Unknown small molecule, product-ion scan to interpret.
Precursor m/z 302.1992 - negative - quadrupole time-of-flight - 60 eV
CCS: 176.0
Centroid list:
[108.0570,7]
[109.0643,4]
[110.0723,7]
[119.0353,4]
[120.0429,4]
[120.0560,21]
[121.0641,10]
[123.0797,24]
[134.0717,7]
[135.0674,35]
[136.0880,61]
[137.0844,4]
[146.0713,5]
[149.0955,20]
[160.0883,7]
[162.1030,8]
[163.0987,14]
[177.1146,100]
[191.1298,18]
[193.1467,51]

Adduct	[M-H]-
Formula	C16H25N5O
Smiles	Cc1noc(C)c1CN1CCCCC1c1n[nH]c(C(C)C)n1
